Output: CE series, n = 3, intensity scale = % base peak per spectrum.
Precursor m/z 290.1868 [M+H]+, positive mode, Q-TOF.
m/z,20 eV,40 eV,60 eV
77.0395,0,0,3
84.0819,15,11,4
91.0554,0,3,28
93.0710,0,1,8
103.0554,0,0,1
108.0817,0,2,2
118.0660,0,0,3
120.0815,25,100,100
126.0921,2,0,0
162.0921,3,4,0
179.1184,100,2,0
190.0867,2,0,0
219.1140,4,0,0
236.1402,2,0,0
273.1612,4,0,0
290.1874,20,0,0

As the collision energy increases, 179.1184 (C10H15N2O+) gives way to 120.0815 (C8H10N+) as the dominant ion.
Question: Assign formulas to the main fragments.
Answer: 179.1184 C10H15N2O+; 120.0815 C8H10N+; 91.0554 C7H7+; 84.0819 C5H10N+
Question: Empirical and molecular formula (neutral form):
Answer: C16H23N3O2
Question: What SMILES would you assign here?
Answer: Cc1cccc(N(CCC(N)=O)C(=O)CNCC2CC2)c1
